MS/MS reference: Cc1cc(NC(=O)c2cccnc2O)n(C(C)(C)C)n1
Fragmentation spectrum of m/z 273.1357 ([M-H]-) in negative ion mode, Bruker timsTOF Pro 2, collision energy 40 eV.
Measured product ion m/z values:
-----
91.0305; 3%
92.0149; 3%
93.0218; 2%
93.0470; 3%
94.0304; 72%
95.0501; 17%
96.0573; 72%
106.0415; 8%
118.0405; 5%
119.0251; 4%
122.0362; 79%
145.0769; 4%
171.0681; 4%
173.0839; 27%
189.0681; 4%
199.0628; 48%
215.0584; 22%
217.0733; 100%
273.1355; 7%
-----
